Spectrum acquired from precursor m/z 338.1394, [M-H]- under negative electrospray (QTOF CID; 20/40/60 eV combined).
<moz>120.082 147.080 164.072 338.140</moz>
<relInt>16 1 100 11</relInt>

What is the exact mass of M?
339.1471
Formula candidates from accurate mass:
C20H21NO4 (-1.1 ppm), C12H23ClFN5O3 (-2.0 ppm), C13H27ClN3O3P (-3.5 ppm); 48 CHNOPSFCl formulas within 10 ppm
Write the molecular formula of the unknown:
C20H21NO4
Can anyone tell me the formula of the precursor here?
C20H20NO4-
MS2 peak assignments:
164.072 C9H10NO2-; 120.082 C8H10N-
Rings/DBs:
11
Top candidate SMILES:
Cc1cc2c(cc1C)C(C(=O)Nc1cc(C(=O)O)c(C)cc1C)CO2
